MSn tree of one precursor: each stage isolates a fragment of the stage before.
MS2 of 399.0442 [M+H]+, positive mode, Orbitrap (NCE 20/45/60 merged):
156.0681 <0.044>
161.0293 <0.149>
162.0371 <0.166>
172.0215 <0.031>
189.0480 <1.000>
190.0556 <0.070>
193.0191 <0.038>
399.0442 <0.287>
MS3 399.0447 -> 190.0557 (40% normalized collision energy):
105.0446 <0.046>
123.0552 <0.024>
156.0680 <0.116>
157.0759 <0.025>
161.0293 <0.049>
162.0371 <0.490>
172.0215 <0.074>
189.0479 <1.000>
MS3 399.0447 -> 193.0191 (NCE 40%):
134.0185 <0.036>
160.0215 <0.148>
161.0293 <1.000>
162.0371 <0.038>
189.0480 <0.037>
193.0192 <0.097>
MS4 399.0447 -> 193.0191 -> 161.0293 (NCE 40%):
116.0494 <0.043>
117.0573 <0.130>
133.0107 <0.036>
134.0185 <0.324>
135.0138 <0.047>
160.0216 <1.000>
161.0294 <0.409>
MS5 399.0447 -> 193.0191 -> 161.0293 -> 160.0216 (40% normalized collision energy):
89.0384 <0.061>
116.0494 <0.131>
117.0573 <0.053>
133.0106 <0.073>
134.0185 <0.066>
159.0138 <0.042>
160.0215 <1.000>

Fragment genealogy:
C17H14F3N2O2S2+ -(C7H4F3O2S)-> C10H10N2S+
{"formula": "C17H13F3N2O2S2", "smiles": "O=S(=O)(NCc1ccnc(-c2ccsc2)c1)c1ccccc1C(F)(F)F"}
